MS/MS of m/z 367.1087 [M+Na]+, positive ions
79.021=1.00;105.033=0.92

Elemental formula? C18H20N2O3S. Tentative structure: Cc1sc(NC(=O)c2ccccc2)c(C(=O)N2CCOCC2)c1C. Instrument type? Orbitrap ID-X. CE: NCE 60%.
